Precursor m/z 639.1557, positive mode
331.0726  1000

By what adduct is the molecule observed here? [2M+Na]+. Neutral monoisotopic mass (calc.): 308.0831. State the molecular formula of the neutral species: C14H16N2O4S. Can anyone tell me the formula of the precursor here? C28H32N4NaO8S2+. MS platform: Bruker timsTOF Pro 2. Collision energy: 40 eV. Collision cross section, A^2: 252.2.
